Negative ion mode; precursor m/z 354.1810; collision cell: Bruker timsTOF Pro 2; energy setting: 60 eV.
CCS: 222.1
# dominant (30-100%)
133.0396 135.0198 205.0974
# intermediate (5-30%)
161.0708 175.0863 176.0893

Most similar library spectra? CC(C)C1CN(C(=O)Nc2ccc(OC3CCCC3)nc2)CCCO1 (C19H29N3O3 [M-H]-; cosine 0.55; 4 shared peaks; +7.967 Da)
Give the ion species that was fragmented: [M-H]-
Determine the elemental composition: C20H25N3O3
Determine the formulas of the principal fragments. 205.0974 C11H13N2O2-; 135.0198 C6H3N2O2-; 133.0396 C7H5N2O-
Moieties: urea; benzene ring; pyridine
Structure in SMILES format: O1CCCN(C(=O)Nc2ccc(OCCc3ccccc3)nc2)CC1C
